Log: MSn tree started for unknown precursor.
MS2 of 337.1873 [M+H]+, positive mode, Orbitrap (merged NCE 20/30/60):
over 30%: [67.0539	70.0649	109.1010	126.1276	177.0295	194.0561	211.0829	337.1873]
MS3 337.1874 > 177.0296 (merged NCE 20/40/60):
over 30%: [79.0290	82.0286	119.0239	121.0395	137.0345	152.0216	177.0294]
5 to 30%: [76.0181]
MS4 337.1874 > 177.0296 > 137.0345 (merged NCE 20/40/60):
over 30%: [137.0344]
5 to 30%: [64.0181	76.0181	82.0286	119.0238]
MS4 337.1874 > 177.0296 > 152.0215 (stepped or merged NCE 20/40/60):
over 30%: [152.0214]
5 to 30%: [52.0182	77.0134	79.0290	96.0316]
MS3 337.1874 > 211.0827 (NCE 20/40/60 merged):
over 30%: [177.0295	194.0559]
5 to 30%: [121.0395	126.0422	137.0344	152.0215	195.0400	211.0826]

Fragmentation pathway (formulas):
C16H25N4O4+ -(C8H20N2O)-> C8H5N2O3+ -(C2O)-> C6H5N2O2+
C16H25N4O4+ -(C8H20N2O)-> C8H5N2O3+ -(C2H)-> C6H4N2O3+
C16H25N4O4+ -(C8H14O)-> C8H11N4O3+
formula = C16H24N4O4
smiles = COc1ncc(NC(=O)NC2CC(C)(C)OC2(C)C)cc1C(N)=O
